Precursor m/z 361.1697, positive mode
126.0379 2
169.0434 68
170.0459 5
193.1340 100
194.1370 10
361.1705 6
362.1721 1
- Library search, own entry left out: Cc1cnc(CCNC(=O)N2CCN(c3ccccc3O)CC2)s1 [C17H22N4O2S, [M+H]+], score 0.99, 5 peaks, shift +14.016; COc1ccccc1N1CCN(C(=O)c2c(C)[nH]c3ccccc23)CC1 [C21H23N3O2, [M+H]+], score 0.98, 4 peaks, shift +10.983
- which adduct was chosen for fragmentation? [M+H]+
- What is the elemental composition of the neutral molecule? C18H24N4O2S
- Label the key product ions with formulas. 193.1340 C11H17N2O+, 169.0434 C7H9N2OS+
- Name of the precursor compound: 4-(2-methoxyphenyl)-N-[2-(5-methyl-1,3-thiazol-2-yl)ethyl]piperazine-1-carboxamide
- Elucidated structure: COc1ccccc1N1CCN(C(=O)NCCc2ncc(C)s2)CC1
- Instrument: Bruker timsTOF Pro 2
- CE: 20 eV
- CCS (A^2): 193.5
